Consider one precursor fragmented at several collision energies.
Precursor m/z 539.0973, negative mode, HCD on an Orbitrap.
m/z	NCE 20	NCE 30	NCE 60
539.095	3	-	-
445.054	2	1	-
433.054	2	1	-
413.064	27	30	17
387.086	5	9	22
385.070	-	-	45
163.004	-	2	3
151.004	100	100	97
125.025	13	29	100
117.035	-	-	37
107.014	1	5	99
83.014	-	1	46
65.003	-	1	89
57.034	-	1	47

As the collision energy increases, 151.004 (C7H3O4-) gives way to 125.025 (C6H5O3-) as the dominant ion.
Ionization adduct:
[M-H]-
Main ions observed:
387.086 C23H15O6-; 385.070 C23H13O6-; 151.004 C7H3O4-; 125.025 C6H5O3-; 117.035 C8H5O-; 107.014 C6H3O2-
Best-fit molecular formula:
C30H20O10
Structure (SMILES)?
O=C1c2c(O)cc(O)cc2OC(c2ccc(O)cc2)C1c1c(O)cc(O)c2c(=O)cc(-c3ccc(O)cc3)oc12
Can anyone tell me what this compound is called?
Volkensiflavone
